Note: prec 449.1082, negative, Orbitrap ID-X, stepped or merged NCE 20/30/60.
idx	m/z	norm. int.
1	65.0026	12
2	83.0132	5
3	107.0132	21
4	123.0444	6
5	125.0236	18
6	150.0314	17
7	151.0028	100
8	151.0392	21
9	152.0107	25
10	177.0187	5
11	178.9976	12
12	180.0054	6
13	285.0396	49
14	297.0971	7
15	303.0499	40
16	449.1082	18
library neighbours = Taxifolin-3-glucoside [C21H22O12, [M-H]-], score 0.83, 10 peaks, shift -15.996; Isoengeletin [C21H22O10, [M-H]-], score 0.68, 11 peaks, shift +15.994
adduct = [M-H]-
formula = C21H22O11
fragments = 303.0499 C15H11O7-; 285.0396 C15H9O6-; 152.0107 C7H4O4-; 151.0028 C7H3O4-; 107.0132 C6H3O2-
np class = Shikimates and Phenylpropanoids / Flavonoids
smiles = CC1OC(OC2C(=O)c3c(O)cc(O)cc3OC2c2ccc(O)c(O)c2)C(O)C(O)C1O
reported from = Smilax glabra, Vitis vinifera, Hypericum perforatum and others
